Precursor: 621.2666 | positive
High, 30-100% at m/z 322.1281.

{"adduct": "[2M+Na]+", "formula": "C15H17N5O2", "instrument": "Bruker timsTOF Pro 2", "collision_energy": "40 eV", "ccs": "250.0"}
